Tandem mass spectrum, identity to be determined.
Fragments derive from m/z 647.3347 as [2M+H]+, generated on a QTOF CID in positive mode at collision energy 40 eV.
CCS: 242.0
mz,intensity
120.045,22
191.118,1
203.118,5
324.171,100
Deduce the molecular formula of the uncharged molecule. C19H21N3O2
Structure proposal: CCN(C(=O)c1ccc(C)nc1)C1CCN(c2ccccc2)C1=O
